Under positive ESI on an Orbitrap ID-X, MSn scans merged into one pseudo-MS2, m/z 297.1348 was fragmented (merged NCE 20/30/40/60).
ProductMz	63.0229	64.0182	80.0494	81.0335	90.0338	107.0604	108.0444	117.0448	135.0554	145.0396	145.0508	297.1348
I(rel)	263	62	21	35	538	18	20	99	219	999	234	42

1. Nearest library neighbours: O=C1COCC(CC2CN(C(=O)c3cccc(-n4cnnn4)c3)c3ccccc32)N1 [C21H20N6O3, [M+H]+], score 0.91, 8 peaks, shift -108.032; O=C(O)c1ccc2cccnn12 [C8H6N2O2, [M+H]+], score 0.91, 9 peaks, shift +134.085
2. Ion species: [M+H]+
3. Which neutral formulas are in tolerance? C16H16N4O2 (+0.7 ppm), C16H24OS2 (+2.2 ppm), C8H20N6O4S (+2.9 ppm); 14 CHNOPSFCl formulas within 5 ppm
4. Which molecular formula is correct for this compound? C16H16N4O2
5. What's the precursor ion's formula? C16H17N4O2+
6. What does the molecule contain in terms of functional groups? amide; benzene ring; pyrrolidine; pyrazole
7. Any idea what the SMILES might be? Cc1cc(C2CCCN2C(=O)c2ccc3[nH]ncc3c2)no1
